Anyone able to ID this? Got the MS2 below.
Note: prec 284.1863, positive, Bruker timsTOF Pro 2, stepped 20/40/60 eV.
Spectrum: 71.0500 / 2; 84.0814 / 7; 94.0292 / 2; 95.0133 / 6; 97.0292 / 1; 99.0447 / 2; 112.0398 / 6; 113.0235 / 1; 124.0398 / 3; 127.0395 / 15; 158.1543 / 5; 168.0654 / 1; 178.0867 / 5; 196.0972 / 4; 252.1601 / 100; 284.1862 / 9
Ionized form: [M+H]+. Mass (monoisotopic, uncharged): 283.1784. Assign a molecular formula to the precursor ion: C15H26NO4+. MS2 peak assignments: 252.1601 C14H22NO3+, 127.0395 C6H7O3+, 112.0398 C5H6NO2+, 95.0133 C5H3O2+, 84.0814 C5H10N+. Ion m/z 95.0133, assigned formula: C5H3O2+. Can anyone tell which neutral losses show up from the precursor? CH4O (methanol) to 252.1601. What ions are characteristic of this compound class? 84.0814 = tetrahydropyridinium (piperidine type). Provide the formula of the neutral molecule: C15H25NO4. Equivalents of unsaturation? 4. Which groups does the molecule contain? ester; amide; methoxy; piperidine. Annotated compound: methyl 2-[4-(2-methylpropoxy)piperidine-1-carbonyl]cyclopropane-1-carboxylate. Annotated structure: COC(=O)C1CC1C(=O)N1CCC(OCC(C)C)CC1.
